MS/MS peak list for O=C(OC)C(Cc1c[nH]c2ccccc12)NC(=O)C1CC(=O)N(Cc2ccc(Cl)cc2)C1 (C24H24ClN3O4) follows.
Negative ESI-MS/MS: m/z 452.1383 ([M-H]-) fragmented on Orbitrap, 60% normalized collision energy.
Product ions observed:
41.998 (74), 81.021 (16), 84.008 (17), 95.013 (30), 96.045 (22), 109.016 (14), 110.024 (36), 124.039 (70), 138.019 (100), 148.027 (21), 166.005 (34), 170.045 (16), 206.036 (14), 208.052 (19), 222.019 (15), 223.026 (19), 234.031 (21), 236.046 (13), 263.058 (13), 291.052 (27)
